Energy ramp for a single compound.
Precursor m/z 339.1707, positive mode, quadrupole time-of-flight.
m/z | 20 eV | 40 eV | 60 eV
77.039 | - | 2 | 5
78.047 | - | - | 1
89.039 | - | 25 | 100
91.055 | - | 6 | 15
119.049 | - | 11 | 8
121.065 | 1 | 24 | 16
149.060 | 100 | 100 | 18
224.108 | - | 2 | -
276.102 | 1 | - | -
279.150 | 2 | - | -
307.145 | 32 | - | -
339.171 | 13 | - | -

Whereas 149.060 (C9H9O2+) is the most intense fragment under gentle conditions, 89.039 (C7H5+) prevails under harsh ones.
{"adduct": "[M+H]+", "fragments": "307.145 C19H19N2O2+, 149.060 C9H9O2+, 121.065 C8H9O+, 119.049 C8H7O+, 91.055 C7H7+, 89.039 C7H5+", "formula": "C20H22N2O3", "smiles": "COCc1cccc(C(=O)N(C)C2CCN(c3ccccc3)C2=O)c1"}
